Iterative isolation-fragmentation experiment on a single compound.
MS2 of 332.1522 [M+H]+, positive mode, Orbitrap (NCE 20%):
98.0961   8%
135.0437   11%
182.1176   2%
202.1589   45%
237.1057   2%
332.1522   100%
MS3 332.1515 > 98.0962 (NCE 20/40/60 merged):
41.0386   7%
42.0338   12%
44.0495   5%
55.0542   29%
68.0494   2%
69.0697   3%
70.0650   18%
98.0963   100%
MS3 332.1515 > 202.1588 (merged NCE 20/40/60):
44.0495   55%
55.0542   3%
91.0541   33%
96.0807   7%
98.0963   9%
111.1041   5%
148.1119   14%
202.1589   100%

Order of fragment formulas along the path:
C18H23ClN3O+ -(C12H11ClN2O)-> C6H12N+
C18H23ClN3O+ -(C4H3ClN2O)-> C14H20N+
Q: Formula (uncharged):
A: C18H22ClN3O
Q: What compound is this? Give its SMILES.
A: Clc1cnc(OC2CCN(CCCc3ccccc3)CC2)nc1
